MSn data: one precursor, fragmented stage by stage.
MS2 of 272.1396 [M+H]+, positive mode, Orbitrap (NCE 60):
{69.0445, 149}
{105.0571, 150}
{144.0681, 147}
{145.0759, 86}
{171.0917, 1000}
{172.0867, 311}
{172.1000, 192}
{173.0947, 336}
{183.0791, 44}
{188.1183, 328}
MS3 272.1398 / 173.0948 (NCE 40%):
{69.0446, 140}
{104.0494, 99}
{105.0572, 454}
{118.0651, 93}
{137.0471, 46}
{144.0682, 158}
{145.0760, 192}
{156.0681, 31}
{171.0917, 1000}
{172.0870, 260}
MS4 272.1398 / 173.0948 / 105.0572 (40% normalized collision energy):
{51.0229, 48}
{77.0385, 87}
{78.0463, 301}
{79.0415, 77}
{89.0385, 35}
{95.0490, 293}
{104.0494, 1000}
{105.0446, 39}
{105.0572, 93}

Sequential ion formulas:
C15H18N3O2+, minus C5H7O2 gives C10H11N3+
{"formula": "C15H17N3O2", "smiles": "CC(NC(=O)C1(O)CC1)c1ccc(-n2ccnc2)cc1"}
